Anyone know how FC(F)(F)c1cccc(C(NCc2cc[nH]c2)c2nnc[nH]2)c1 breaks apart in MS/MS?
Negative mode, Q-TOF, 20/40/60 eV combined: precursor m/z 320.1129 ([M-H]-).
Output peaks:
mz | relative abundance
:-: | :-:
68.027 | 0.02
196.038 | 0.08
224.044 | 0.03
225.052 | 0.34
241.072 | 1.00
Ion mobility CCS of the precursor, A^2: 175.0
